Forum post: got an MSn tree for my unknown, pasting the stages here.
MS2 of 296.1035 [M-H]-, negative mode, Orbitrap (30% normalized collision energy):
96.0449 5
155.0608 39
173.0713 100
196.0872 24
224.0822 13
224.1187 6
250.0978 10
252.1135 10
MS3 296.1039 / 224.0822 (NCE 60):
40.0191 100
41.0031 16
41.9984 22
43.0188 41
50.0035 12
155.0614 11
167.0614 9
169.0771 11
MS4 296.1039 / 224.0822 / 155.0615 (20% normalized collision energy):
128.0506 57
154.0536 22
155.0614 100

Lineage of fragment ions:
C16H14N3O3-, minus C3H4O2 gives C13H10N3O-, minus C3H3NO gives C10H7N2-
Q: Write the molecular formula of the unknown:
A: C16H15N3O3
Q: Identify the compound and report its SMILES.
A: N1(C(=O)c2ccc(-c3cncnc3)cc2)CCCC1C(=O)O
